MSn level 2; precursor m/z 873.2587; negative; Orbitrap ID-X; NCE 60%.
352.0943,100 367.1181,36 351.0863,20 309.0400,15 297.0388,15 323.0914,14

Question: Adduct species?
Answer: [M+Cl]-
Question: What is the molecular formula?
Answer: C39H50O20
Question: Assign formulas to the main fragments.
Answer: 367.1181 C21H19O6-
Question: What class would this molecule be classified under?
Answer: Flavonoids
Question: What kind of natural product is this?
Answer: Shikimates and Phenylpropanoids / Flavonoids
Question: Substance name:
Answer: Epimedin A1
Question: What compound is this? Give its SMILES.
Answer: COc1ccc(-c2oc3c(CC=C(C)C)c(OC4OC(CO)C(O)C(O)C4O)cc(O)c3c(=O)c2OC2OC(C)C(O)C(OC3OC(CO)C(O)C(O)C3O)C2O)cc1
Question: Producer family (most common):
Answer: Berberidaceae
